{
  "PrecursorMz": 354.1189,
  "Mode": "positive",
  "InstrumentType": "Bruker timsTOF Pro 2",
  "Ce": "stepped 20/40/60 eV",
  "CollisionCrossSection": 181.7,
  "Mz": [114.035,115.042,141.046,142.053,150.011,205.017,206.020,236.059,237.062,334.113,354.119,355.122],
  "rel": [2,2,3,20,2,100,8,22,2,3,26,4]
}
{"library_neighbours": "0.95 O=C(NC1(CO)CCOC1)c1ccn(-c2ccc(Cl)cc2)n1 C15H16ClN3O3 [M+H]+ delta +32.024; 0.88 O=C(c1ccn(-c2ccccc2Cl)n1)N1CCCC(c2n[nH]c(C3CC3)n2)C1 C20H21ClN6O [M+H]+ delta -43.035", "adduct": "[M+H]+", "formula": "C17H18ClF2N3O", "smiles": "CN(C(=O)c1ccn(-c2ccccc2Cl)n1)C1CCC(F)(F)CC1"}
